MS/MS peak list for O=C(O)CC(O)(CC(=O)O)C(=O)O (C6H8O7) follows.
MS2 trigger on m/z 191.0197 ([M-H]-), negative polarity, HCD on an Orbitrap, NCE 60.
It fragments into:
big peaks (>30%): 41.0028 [C2HO-]	44.9977 [CHO2-]	57.0340 [C3H5O-]	85.0289 [C4H5O2-]	87.0081 [C3H3O3-]	111.0081. mid-size peaks (5-30%): 67.0184 [C4H3O-].
